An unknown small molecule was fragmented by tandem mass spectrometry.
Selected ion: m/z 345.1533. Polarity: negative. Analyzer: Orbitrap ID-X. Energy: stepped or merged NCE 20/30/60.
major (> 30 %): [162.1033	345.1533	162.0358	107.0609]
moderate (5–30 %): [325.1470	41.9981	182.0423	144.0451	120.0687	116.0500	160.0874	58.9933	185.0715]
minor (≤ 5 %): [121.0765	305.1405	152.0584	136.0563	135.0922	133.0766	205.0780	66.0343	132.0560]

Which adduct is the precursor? [M-H]-
Which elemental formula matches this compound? C18H20F2N4O
Enter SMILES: O=C(NC(c1ccccc1)C(F)F)N1CCn2nc(C3CC3)cc2C1
